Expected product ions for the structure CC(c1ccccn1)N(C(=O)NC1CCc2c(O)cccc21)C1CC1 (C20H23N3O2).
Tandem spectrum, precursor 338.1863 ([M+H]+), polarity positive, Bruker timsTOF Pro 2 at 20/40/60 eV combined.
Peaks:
+++ (30-100%): 106.066 [C7H8N+], 163.124 [C10H15N2+]
++ (5-30%): 78.034 [C5H4N+], 133.066 [C9H9O+]
+ (0-5%): 105.071 [C8H9+]
Collision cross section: 184.8
